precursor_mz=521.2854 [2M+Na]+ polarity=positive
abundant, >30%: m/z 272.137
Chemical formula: C13H19N3O2
Assign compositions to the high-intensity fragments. 272.137 C13H19N3NaO2+
Which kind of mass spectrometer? Bruker timsTOF Pro 2
Which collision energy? 20 eV
Collision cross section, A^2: 231.1
